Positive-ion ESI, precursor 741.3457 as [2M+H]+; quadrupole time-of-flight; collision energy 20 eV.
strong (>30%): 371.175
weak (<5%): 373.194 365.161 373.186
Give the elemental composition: C24H22N2O2. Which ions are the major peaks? 371.175 C24H23N2O2+.
